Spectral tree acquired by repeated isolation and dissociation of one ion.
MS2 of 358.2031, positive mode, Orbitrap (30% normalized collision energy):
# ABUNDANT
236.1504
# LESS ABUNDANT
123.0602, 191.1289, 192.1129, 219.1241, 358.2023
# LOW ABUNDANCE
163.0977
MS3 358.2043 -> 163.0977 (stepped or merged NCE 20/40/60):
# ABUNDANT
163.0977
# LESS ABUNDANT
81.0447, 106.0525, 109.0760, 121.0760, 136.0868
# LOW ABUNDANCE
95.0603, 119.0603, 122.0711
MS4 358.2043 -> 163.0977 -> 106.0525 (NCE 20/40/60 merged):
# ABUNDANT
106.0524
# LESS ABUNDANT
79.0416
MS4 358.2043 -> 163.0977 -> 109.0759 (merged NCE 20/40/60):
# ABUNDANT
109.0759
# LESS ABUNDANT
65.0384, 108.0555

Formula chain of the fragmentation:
C19H25FN5O+ -(C11H14FNO)-> C8H11N4+ -(C2H5N2)-> C6H6N2+
C19H25FN5O+ -(C11H14FNO)-> C8H11N4+ -(C2H2N2)-> C6H9N2+
- Note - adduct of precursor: [M+H]+
- Provide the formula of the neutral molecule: C19H24FN5O
- Top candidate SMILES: Cc1nc(C(N)=O)nc(N2CCC(NC(C)c3ccccc3F)C2)c1C
